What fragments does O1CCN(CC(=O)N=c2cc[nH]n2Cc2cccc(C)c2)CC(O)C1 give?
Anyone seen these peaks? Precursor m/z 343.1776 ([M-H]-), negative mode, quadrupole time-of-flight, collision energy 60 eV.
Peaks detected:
tall, above 30% of base peak | 81.0331, 108.0203
medium, 5-30% | 94.0408, 145.0781, 184.0878
short, below 5% | 82.0406, 186.1028
